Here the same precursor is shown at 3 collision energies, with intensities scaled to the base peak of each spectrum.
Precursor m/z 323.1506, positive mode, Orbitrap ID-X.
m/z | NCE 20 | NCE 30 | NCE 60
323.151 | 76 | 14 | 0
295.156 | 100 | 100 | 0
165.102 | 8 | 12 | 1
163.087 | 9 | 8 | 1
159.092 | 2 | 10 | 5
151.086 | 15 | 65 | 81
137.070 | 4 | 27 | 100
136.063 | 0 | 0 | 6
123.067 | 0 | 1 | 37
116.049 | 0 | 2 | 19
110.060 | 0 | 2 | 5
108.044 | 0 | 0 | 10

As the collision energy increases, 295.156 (C17H19N4O+) gives way to 137.070 (C7H9N2O+) as the dominant ion.
ADDUCT	[M+H]+
FORMULA	C18H18N4O2
SMILES	COc1cc(N2CCN(Cc3cccc(C#N)c3)CC2=O)ccn1
